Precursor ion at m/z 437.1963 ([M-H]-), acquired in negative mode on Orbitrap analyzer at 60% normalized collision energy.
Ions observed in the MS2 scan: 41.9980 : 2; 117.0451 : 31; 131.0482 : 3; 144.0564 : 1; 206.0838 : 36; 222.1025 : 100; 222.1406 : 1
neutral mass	438.2056
precursor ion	C27H25N4O2-
fragments	222.1025 C14H12N3-; 206.0838 C14H10N2-; 117.0451 C7H5N2-
formula	C27H26N4O2
rdbe	17
groups	amide, methoxy, benzene ring, indole, imidazole
smiles	c1ccccc1C(NC(=O)Cc1cn(CCOC)c2ccccc12)c1nc2ccccc2[nH]1
